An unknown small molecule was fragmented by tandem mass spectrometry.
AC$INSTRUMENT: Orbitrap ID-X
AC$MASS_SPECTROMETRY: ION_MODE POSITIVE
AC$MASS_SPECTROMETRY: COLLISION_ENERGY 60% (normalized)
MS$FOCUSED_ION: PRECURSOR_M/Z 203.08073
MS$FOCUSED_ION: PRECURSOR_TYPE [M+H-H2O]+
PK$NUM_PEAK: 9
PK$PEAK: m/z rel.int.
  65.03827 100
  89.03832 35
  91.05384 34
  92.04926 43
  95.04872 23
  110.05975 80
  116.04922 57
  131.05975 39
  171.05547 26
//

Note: [M+H-H2O]+ assumed; M = 203.08073 + 17.0033 = 220.0840 Da.
We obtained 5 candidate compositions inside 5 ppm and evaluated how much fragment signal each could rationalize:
C6H13ClN6O +0.4 ppm, 33%
C6H12F4N2O2 +2.4 ppm, 0%
C11H12N2O3 -3.5 ppm, 100%
With C11H12N2O3, the peak at m/z 110.05975 becomes C6H8NO+; with C6H13ClN6O it stays unassigned.
C11H12N2O3 accounts for the largest share of fragment intensity and is selected (-3.5 ppm, RDBE 7).
Product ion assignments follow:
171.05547 C10H7N2O+, loss of CH4O
131.05975 C8H7N2+, loss of C3H4O2
116.04922 C8H6N+, loss of C3H5NO2
110.05975 C6H8NO+, loss of C5H3NO
92.04926 C6H6N+, loss of C5H5NO2
Bond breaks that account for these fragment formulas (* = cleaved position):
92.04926 *Cc1ccccn1
Note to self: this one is O=C(O)C1CC(=O)N(Cc2ccccn2)C1, C11H12N2O3.
